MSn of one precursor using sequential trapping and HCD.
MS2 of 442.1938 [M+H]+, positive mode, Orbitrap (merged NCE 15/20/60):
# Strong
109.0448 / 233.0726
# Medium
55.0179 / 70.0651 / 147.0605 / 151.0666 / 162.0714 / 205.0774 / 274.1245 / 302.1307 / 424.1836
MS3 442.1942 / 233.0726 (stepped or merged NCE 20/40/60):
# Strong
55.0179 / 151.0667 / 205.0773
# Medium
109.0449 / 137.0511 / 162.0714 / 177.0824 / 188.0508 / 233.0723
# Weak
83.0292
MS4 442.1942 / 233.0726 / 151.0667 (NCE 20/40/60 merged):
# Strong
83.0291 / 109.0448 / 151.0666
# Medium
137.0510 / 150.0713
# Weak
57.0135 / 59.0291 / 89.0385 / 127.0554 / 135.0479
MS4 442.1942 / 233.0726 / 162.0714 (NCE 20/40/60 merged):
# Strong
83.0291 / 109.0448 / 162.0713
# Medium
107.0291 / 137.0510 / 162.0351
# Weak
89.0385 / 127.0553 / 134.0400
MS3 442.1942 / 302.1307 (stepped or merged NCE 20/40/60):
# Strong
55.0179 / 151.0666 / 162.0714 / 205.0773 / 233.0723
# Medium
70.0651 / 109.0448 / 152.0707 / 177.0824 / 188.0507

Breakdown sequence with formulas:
C24H26F2N3O3+, minus C12H16FNO gives C12H10FN2O2+, minus C4H2O2 gives C8H8FN2+
C24H26F2N3O3+, minus C12H16FNO gives C12H10FN2O2+, minus C2HNO2 gives C10H9FN+
1. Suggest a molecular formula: C24H25F2N3O3
2. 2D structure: Cc1cc(-c2noc(CCC(=O)N3CCCC3CC(O)c3ccc(F)cc3)n2)ccc1F
